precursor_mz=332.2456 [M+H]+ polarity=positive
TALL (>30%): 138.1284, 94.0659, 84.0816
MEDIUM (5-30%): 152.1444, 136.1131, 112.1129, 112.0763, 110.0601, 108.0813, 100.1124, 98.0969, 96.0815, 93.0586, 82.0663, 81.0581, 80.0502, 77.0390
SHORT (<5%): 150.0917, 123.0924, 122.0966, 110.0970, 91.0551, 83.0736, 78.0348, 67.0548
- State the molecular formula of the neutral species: C18H29N5O
- Is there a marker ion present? 84.0816 = tetrahydropyridinium (piperidine type)
- What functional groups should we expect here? amide; tertiary amine; piperidine
- Suggested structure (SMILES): O=C(Cn1cc(C2CC2)nn1)N1CCCC(N2CCCCCC2)C1
- Which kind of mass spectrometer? Bruker timsTOF Pro 2
- CE: 60 eV
